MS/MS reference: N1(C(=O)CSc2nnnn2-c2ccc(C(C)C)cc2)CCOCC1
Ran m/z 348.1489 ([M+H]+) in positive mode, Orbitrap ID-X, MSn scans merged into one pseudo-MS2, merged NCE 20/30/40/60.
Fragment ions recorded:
160.0426=1.00|118.0320=0.99|59.9902=0.76|191.0273=0.36|88.0214=0.28|119.0603=0.26|70.0286=0.25|163.0324=0.23|42.0338=0.18|132.0477=0.13|56.0494=0.11|114.0548=0.11
